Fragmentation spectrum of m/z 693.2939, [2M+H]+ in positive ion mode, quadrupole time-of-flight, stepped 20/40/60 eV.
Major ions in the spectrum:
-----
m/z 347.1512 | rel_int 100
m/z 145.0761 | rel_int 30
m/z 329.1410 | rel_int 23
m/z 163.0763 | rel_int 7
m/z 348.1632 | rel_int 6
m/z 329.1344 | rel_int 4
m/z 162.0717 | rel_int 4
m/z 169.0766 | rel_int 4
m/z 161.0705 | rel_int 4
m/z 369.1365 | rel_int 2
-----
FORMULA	C20H18N4O2
GROUPS	amide, nitrile, benzene ring, pyridine
SMILES	Cc1[nH]c(=O)c(C#N)c(C)c1CCC(=O)Nc1cccc2cccnc12
